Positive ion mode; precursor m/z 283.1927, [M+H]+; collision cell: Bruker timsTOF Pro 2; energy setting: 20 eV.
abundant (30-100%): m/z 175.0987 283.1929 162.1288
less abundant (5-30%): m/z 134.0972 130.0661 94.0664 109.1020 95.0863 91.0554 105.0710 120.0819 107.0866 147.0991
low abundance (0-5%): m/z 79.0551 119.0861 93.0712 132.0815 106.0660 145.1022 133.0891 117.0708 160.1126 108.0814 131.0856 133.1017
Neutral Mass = 282.1844
Candidate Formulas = C17H22N4 (+3.5 ppm), C12H28FN2O2P (-6.4 ppm), C14H26N4S (-8.5 ppm), C14H28F2OS (+9.0 ppm); 12 CHNOPSFCl formulas within 10 ppm
Formula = C17H22N4
Smiles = c1ccc(-n2cc(CNC3CCC4(CC3)CC4)nn2)cc1
